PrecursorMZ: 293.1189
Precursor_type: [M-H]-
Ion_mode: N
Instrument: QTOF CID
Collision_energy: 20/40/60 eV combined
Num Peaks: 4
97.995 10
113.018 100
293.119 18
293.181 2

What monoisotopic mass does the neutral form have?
294.1263
Elemental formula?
C12H18N6OS
Predicted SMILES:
Cc1csc(NC(=O)NCc2nnc(C(C)C)n2C)n1
